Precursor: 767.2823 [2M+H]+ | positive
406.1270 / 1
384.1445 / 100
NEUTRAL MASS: 383.1369
FORMULA: C17H17F4N5O
FRAGMENTS: 384.1445 C17H18F4N5O+
INSTRUMENT: Bruker timsTOF Pro 2
COLLISION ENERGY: 40 eV
CCS: 256.0
